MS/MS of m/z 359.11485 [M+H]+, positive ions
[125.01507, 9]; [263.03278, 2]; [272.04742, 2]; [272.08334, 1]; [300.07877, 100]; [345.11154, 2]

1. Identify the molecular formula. C19H19ClN2O3
2. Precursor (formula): C19H20ClN2O3+
3. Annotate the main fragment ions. 300.07877 C17H15ClNO2+; 125.01507 C7H6Cl+
4. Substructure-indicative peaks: 125.01507 = chlorobenzyl
5. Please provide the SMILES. CCOc1ccc2c(c1)C(NC(C)=O)C(=O)N2Cc1cccc(Cl)c1
6. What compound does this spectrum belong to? N-[1-(3-chlorobenzyl)-5-ethoxy-2-oxo-2,3-dihydro-1H-indol-3-yl]acetamide
7. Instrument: Orbitrap ID-X
8. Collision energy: NCE 30%
